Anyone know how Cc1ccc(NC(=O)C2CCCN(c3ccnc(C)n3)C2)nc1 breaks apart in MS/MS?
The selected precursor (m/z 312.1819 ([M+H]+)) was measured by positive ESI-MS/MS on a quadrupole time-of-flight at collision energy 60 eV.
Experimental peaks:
Mz=67.054 rel=0.23; Mz=70.029 rel=0.36; Mz=92.050 rel=1.00; Mz=93.046 rel=1.00; Mz=109.076 rel=0.38; Mz=111.055 rel=0.83; Mz=121.076 rel=0.55; Mz=122.071 rel=0.29; Mz=134.072 rel=0.28; Mz=148.087 rel=0.46; Mz=175.087 rel=0.30; Mz=176.120 rel=0.29
